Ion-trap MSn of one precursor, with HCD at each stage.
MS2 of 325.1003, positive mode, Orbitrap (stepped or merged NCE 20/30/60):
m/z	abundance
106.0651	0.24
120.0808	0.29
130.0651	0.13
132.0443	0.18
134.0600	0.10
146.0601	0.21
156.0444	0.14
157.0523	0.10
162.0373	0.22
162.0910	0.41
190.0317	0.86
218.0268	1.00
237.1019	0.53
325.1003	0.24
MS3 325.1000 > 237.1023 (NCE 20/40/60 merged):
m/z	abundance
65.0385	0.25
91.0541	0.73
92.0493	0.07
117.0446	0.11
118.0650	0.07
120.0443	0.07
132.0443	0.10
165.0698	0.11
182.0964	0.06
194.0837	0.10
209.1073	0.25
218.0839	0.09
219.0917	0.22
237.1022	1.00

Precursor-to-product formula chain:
C18H17N2O2S+ -(C3H4OS)-> C15H13N2O+
{"adduct": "[M+H]+", "formula": "C18H16N2O2S", "smiles": "Cc1ccc(N2C(=O)CCSC23C(=O)Nc2ccccc23)cc1"}
